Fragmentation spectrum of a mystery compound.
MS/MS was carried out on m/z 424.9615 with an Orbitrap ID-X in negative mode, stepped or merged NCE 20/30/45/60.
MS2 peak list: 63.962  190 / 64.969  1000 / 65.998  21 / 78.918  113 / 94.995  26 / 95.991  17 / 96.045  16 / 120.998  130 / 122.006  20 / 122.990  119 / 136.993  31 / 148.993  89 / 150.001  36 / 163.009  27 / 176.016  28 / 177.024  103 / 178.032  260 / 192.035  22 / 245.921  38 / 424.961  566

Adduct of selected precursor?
[M-H]-
Molecular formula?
C16H15BrN2O3S2
Resolved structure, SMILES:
CCc1cc(-c2csc(S(=O)(=O)NCc3ccc(Br)cc3)c2)on1
